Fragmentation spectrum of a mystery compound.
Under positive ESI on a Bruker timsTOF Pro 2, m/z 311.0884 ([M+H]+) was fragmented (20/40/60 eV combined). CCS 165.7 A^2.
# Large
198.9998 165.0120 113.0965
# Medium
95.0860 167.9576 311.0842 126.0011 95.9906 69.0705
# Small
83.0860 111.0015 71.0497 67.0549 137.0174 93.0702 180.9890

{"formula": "C14H18N2O2S2", "smiles": "CC(Sc1nc2ccsc2c(=O)n1C)C1CCOCC1", "name": "3-methyl-2-{[1-(oxan-4-yl)ethyl]sulfanyl}-3H,4H-thieno[3,2-d]pyrimidin-4-one"}
